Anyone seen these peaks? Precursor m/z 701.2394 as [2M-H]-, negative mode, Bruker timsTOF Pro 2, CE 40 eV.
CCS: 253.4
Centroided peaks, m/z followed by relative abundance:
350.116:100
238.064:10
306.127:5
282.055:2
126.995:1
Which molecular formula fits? C18H22ClNO4. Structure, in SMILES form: O=C(O)C1CCCN(C(=O)c2cc(Cl)ccc2OC2CCCC2)C1.
